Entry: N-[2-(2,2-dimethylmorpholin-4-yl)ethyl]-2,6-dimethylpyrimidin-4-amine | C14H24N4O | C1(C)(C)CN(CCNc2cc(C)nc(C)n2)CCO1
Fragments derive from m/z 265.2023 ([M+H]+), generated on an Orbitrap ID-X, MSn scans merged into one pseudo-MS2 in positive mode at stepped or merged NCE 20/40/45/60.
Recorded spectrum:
• [42.0338] 11 C2H4N+
• [55.0541] 6 C4H7+
• [70.0650] 21 C4H8N+
• [98.0963] 9 C6H12N+
• [123.0915] 7 C7H11N2+
• [142.1226] 95 C8H16NO+
• [150.1025] 42 C8H12N3+
• [265.2023] 100 C14H25N4O+
